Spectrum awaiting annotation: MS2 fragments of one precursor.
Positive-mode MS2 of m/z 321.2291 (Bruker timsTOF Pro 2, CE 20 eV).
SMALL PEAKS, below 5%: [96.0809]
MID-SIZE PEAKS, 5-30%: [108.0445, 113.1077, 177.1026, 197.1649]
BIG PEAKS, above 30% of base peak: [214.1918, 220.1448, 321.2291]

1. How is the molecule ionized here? [M+H]+
2. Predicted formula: C17H28N4O2
3. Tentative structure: CCN(CC)C(=O)CN1CCC(NC(=O)c2c[nH]cc2C)CC1
